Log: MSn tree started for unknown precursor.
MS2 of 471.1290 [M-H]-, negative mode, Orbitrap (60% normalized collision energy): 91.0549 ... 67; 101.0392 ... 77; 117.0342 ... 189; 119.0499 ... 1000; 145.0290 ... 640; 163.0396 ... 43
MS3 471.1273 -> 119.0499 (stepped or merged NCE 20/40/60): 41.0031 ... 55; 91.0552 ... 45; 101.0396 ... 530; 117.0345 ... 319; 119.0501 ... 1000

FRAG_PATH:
C24H23O10- -(C16H16O9)-> C8H7O-
formula	C24H24O10
smiles	O=C(C=Cc1ccc(O)cc1)OCC1OC(OC(=Cc2ccccc2)C(=O)O)C(O)C(O)C1O
